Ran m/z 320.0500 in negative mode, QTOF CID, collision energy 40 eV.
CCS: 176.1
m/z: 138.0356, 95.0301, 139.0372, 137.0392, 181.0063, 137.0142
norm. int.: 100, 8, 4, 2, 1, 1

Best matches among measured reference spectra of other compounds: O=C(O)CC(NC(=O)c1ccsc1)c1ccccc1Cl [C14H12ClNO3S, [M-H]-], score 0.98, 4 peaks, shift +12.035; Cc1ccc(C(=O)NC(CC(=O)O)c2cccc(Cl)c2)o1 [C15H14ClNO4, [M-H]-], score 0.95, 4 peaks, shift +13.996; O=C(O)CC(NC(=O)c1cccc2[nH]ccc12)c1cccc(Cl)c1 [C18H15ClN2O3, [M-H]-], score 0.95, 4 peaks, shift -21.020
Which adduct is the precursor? [M-H]-
Formula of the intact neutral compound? C16H13ClFNO3
Exercise: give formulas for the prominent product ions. 138.0356 C7H5FNO-; 95.0301 C6H4F-
Proposed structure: O=C(O)CC(NC(=O)c1ccc(F)cc1)c1cccc(Cl)c1
